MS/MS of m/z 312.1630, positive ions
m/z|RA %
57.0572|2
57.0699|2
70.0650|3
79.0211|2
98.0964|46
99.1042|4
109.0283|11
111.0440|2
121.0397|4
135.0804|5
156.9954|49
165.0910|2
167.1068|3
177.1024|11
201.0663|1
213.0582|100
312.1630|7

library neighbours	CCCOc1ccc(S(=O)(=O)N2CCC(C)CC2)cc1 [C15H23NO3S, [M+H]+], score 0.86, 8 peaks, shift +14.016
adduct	[M+H]+
neutral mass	311.1555
formula	C16H25NO3S
diagnostic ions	57.0699 = butyl cation
name	1-((4-butoxyphenyl)sulfonyl)azepane
smiles	CCCCOc1ccc(S(=O)(=O)N2CCCCCC2)cc1
instrument	Orbitrap ID-X
collision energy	30% (normalized)
